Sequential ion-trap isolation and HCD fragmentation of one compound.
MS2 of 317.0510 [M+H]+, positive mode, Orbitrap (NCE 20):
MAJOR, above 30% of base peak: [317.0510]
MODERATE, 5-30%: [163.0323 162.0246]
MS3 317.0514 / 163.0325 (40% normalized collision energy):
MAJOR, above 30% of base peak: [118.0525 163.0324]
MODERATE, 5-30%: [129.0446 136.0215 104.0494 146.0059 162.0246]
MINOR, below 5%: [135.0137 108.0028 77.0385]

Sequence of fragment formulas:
C16H14ClN2OS+, minus C8H7ClO gives C8H7N2S+
FORMULA: C16H13ClN2OS
SMILES: Clc1ccc(OCCSc2ncnc3ccccc23)cc1
